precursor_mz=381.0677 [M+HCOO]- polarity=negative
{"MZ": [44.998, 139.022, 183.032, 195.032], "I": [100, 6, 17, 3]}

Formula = C16H17ClN2O2S
Rdbe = 9
Smiles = CC(=O)c1ccc(CCNC(=O)NCc2ccc(Cl)cc2)s1
Instrument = Orbitrap ID-X
Collision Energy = NCE 20
